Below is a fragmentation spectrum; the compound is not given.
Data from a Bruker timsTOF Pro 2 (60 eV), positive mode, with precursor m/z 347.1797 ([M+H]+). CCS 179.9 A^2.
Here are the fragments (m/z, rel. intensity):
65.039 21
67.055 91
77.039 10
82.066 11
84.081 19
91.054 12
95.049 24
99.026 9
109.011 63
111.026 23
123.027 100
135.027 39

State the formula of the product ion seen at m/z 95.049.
C6H7O+
Class-specific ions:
84.081 = tetrahydropyridinium (piperidine type); 77.039 = phenyl
Empirical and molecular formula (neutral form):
C19H26N2O2S
Write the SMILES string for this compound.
C1CCC(Sc2ccccc2)(C(=O)N2CCC(NC(C)=O)CC2)C1
